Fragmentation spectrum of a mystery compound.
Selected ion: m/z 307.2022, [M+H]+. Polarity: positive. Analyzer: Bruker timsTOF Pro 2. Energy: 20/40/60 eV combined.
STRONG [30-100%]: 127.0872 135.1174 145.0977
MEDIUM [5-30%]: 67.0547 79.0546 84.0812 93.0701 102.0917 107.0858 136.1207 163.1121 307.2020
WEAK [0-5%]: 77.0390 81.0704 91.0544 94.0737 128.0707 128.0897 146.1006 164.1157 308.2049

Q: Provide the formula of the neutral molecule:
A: C17H26N2O3
Q: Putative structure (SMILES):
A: NC(=O)N1CCCC1COC(=O)C1C2CC3CC(C2)CC1C3
